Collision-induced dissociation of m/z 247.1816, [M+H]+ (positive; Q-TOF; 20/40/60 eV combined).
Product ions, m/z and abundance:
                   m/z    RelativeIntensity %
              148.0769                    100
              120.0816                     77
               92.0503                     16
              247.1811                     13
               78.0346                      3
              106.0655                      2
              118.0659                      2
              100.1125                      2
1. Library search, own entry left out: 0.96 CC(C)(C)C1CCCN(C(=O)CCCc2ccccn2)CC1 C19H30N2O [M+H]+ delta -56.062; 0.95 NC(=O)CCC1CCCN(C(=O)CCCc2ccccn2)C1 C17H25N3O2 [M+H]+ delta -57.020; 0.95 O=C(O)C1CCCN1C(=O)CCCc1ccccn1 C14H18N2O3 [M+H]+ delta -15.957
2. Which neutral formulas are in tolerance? C12H23FN2O2 (-0.1 ppm), C13H27O2P (-2.2 ppm), C14H27ClO (-2.9 ppm), C15H22N2O (+4.5 ppm), C12H26N2OS (-9.2 ppm)
3. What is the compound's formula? C15H22N2O
4. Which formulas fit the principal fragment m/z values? 148.0769 C9H10NO+, 120.0816 C8H10N+, 92.0503 C6H6N+, 78.0346 C5H4N+
5. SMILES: CN(C(=O)CCCc1ccccn1)C1CCCC1
6. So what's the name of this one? N-cyclopentyl-N-methyl-4-(pyridin-2-yl)butanamide
